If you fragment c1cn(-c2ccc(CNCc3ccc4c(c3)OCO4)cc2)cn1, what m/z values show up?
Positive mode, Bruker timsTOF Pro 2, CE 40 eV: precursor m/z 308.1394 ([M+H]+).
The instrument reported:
**Strong (>30%)** 144.069 158.085 172.088 308.141
**Medium (5-30%)** 105.058 135.045 157.077
**Weak (<5%)** 104.050 130.065 131.073 186.103 280.145
